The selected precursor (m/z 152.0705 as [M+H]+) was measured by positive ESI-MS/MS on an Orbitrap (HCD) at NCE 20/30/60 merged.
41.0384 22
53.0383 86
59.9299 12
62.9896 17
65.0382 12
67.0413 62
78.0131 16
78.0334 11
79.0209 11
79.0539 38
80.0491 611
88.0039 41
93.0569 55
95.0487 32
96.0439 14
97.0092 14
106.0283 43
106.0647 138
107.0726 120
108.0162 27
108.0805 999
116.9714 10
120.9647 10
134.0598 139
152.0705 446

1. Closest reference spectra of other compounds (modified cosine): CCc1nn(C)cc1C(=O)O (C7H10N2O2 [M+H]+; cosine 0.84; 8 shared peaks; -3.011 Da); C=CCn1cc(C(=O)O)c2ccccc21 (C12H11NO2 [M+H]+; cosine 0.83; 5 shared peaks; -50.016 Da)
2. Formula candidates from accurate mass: C8H9NO2 (-0.7 ppm), C3H10ClN5 (+5.0 ppm)
3. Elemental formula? C8H9NO2
4. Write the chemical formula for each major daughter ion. 134.0598 C8H8NO+, 108.0805 C7H10N+, 107.0726 C7H9N+, 106.0647 C7H8N+, 106.0283 C6H4NO+, 93.0569 C6H7N+, 80.0491 C5H6N+, 67.0413 C4H5N+
5. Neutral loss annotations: H2O (water) to 134.0598, CO2 (carbon dioxide) to 108.0805, CH2O2 (formic acid (or H2O + CO)) to 106.0647
6. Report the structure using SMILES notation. C(=O)(O)c1cc2n(c1)CCC2
